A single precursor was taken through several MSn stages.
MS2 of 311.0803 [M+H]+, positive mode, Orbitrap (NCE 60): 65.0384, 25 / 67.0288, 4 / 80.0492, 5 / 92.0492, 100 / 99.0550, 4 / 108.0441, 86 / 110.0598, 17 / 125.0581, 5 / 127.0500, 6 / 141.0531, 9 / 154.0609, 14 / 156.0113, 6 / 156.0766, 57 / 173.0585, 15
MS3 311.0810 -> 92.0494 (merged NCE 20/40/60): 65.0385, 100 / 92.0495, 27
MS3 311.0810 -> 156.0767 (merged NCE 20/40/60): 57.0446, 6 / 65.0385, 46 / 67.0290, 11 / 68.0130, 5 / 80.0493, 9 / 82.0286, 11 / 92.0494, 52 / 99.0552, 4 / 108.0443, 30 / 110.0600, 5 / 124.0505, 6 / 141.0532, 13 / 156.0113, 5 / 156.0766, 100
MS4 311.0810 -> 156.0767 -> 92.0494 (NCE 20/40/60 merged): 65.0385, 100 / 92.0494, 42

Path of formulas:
C12H15N4O4S+ -(C6H9N3O4S)-> C6H6N+
C12H15N4O4S+ -(C6H5NO2S)-> C6H10N3O2+ -(H4N2O2)-> C6H6N+
{"formula": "C12H14N4O4S", "class": "Benzenoids > Benzene and substituted derivatives > Benzenesulfonamides", "smiles": "COc1cc(NS(=O)(=O)c2ccc(N)cc2)nc(OC)n1", "name": "sulfadimethoxine"}
